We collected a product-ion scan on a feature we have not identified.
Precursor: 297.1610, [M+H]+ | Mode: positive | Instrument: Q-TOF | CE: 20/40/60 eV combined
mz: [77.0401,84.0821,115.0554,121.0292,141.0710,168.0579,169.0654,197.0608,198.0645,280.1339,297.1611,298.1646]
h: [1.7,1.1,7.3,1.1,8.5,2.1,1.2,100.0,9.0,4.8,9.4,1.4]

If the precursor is [M+H]+, then M = 297.1610 - 1.0073 = 296.1537 Da.
Neutral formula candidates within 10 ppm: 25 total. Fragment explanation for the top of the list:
C11H20N8S +1.9 ppm, 90%
C18H20N2O2 +4.2 ppm, 92%
C11H17FN8O +9.4 ppm, 92%
Coverage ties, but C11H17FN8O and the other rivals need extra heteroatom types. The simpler C18H20N2O2 is right (+4.2 ppm; RDBE 10).
Annotated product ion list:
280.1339 C18H18NO2+, loss of ammonia (H3N)
197.0608 C13H9O2+, loss of C5H12N2
141.0710 C11H9+, loss of C7H12N2O2
Hence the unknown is NC1CCCN(C(=O)c2ccccc2Oc2ccccc2)C1, corresponding to C18H20N2O2.
